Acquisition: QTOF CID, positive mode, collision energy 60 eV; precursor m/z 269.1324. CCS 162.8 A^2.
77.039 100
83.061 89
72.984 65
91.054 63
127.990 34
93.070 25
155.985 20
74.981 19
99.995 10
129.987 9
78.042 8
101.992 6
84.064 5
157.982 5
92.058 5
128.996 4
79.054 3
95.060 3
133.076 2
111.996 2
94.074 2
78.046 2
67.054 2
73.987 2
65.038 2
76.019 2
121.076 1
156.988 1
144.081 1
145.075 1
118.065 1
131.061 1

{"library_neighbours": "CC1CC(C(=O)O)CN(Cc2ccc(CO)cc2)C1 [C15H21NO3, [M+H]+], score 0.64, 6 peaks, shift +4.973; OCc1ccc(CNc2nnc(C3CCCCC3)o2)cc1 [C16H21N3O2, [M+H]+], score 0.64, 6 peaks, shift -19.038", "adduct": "[M+H]+", "neutral_mass": "268.1245", "candidate_formulas": "C13H17F5 (+0.3 ppm), C11H14F2N6 (+1.2 ppm), C13H20N2O2S (+2.1 ppm), C12H22ClFO3 (+3.6 ppm); 18 CHNOPSFCl formulas within 10 ppm", "formula": "C13H20N2O2S", "fragments": "93.070 C7H9+, 91.054 C7H7+, 83.061 C4H7N2+, 79.054 C6H7+, 77.039 C6H5+", "name": "1-(4-methyl-1H-pyrazol-1-yl)-4-[(methylsulfanyl)methyl]cyclohexane-1-carboxylic acid", "smiles": "CSCC1CCC(C(=O)O)(n2cc(C)cn2)CC1"}
